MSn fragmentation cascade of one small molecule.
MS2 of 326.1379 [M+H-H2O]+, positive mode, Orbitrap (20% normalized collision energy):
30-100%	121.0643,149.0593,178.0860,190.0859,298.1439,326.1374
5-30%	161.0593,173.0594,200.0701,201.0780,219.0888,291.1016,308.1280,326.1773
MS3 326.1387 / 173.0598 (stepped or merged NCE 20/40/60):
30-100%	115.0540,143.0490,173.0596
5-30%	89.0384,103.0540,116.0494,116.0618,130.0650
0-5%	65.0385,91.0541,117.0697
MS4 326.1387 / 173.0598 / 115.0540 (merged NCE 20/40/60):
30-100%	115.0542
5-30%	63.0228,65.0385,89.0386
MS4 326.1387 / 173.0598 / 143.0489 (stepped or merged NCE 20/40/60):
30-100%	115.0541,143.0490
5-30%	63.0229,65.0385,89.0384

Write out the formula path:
C19H20NO4+, minus C8H11NO2 gives C11H9O2+, minus C2H2O2 gives C9H7+
C19H20NO4+, minus C8H11NO2 gives C11H9O2+, minus CH2O gives C10H7O+
FORMULA	C19H21NO5
SMILES	Cc1ccccc1OCC(=O)NCC(C)(O)c1ccc2c(c1)OCO2
